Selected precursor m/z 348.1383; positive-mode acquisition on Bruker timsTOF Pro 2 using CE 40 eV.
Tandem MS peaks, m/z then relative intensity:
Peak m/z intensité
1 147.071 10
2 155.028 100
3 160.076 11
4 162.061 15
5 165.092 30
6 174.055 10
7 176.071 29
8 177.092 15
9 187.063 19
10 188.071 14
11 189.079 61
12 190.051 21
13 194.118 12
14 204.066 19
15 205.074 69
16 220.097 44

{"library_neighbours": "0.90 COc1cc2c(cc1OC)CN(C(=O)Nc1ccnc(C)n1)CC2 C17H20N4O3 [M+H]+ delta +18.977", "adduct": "[M+H]+", "neutral_mass": "347.1304", "formula": "C17H21N3O3S", "fragments": "220.097 C12H14NO3+; 189.079 C11H11NO2+; 176.071 C10H10NO2+; 165.092 C10H13O2+; 155.028 C6H7N2OS+", "smiles": "COc1cc2c(cc1OC)CN(C(=O)Nc1ncc(CC)s1)CC2", "name": "N-(5-ethyl-1,3-thiazol-2-yl)-6,7-dimethoxy-1,2,3,4-tetrahydroisoquinoline-2-carboxamide"}
